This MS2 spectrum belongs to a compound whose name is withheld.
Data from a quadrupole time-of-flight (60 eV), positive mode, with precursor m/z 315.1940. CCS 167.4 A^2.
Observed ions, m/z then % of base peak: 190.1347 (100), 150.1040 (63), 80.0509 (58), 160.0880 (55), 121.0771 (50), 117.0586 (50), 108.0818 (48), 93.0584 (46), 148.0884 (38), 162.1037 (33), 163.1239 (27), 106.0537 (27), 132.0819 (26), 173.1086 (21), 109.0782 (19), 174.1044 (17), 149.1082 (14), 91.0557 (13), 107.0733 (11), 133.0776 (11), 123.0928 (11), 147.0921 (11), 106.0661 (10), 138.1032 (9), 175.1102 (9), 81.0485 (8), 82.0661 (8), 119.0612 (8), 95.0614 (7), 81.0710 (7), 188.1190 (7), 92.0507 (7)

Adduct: [M+H]+
Fragments: 190.1347 C11H16N3+, 163.1239 C10H15N2+, 162.1037 C9H12N3+, 160.0880 C9H10N3+, 150.1040 C8H12N3+, 148.0884 C8H10N3+, 121.0771 C7H9N2+, 93.0584 C6H7N+
Formula: C16H22N6O
Smiles: CC(=O)Nc1ccn(C2CCN(c3nc(C)nc(C)c3C)C2)n1
Name: N-{1-[1-(2,5,6-trimethylpyrimidin-4-yl)pyrrolidin-3-yl]-1H-pyrazol-3-yl}acetamide
